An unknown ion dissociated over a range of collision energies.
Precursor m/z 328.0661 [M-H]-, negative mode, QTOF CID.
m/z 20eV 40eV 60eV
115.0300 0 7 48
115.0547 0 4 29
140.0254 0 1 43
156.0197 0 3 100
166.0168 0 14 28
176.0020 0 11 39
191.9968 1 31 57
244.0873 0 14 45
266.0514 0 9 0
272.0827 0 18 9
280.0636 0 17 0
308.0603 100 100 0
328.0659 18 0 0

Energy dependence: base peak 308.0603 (C17H11ClN3O-) at low CE -> 156.0197 (C8H2N3O-) at high CE.
Question: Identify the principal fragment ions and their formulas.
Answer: 308.0603 C17H11ClN3O-; 280.0636 C16H11ClN3-; 272.0827 C17H10N3O-; 244.0873 C16H10N3-; 191.9968 C8H3ClN3O-; 176.0020 C8H3ClN3-; 166.0168 C7H5ClN3-; 156.0197 C8H2N3O-
Question: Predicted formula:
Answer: C17H13ClFN3O
Question: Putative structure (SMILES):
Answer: O=C(Nc1nc2c(Cl)cccc2[nH]1)C1(c2ccccc2F)CC1
Question: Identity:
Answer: N-(4-chloro-1H-1,3-benzodiazol-2-yl)-1-(2-fluorophenyl)cyclopropane-1-carboxamide
